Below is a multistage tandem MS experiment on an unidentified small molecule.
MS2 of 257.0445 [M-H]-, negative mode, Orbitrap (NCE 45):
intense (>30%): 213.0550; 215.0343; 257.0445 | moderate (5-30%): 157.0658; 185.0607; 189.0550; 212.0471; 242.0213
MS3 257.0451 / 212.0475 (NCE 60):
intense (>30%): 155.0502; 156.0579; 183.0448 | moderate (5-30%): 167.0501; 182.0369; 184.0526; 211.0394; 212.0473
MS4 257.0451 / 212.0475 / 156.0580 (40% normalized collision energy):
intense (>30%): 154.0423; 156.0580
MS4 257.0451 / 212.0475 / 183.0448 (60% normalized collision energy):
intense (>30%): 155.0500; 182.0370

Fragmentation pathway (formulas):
C14H9O5-, minus CHO2 gives C13H8O3-, minus C2O2 gives C11H8O-
C14H9O5-, minus CHO2 gives C13H8O3-, minus CHO gives C12H7O2-
1. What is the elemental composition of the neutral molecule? C14H10O5
2. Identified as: Alternariol
3. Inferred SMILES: Cc1cc(O)cc2oc(=O)c3c(O)cc(O)cc3c12
4. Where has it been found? Alternaria alternata, Alternaria tenuis, among others
